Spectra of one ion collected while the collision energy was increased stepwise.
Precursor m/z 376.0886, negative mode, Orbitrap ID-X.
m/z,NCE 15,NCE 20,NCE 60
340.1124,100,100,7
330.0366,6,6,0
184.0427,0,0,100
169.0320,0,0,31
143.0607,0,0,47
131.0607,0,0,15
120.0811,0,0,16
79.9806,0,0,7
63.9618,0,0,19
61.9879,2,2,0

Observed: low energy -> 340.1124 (C18H18N3O2S-) base peak; high energy -> 184.0427 (C8H10NO2S-) base peak.
1. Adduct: [M+Cl]-
2. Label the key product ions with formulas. 340.1124 C18H18N3O2S-; 184.0427 C8H10NO2S-; 169.0320 C8H9O2S-; 143.0607 C9H7N2-; 131.0607 C8H7N2-; 63.9618 O2S-
3. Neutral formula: C18H19N3O2S
4. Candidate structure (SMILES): Cc1ccc(C)c(S(=O)(=O)N2CC(c3nc4ccccc4[nH]3)C2)c1
